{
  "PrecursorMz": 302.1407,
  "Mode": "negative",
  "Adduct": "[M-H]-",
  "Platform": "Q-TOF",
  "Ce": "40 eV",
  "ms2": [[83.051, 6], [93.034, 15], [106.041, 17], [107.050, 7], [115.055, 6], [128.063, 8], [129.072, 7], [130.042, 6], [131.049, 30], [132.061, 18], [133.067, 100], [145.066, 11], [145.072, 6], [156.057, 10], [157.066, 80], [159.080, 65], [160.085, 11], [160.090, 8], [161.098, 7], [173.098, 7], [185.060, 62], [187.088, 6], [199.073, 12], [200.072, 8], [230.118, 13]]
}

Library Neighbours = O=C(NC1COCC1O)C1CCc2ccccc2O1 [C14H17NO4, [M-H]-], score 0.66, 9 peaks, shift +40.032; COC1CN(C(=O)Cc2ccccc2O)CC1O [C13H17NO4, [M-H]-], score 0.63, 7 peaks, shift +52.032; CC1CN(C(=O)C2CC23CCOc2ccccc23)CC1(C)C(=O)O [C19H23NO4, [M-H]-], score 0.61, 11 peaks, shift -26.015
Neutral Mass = 303.1471
Formula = C17H21NO4
Fragments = 230.118 C14H16NO2-, 185.060 C12H9O2-, 159.080 C11H11O-, 157.066 C11H9O-, 133.067 C9H9O-, 131.049 C9H7O-, 106.041 C7H6O-, 93.034 C6H5O-
Smiles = CC(C)N(CC(=O)O)C(=O)C1CC12CCOc1ccccc12
